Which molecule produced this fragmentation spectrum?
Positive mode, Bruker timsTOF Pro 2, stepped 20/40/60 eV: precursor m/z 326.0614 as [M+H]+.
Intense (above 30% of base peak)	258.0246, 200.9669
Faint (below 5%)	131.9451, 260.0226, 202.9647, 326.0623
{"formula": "C12H16BrN5O", "smiles": "Brc1c(C(=O)N(C)CCn2cccn2)nn(C)c1C"}
